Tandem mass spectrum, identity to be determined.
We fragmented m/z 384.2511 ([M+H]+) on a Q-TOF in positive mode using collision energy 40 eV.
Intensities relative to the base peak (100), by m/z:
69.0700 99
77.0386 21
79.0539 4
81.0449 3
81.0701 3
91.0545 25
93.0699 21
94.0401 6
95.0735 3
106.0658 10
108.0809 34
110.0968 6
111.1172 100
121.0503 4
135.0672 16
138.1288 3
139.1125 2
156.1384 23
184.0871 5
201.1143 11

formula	C20H29N7O
smiles	CC1(C(=O)NC2CC3(C2)CC(Nc2ccc4nnnn4n2)C3)CCCCCC1
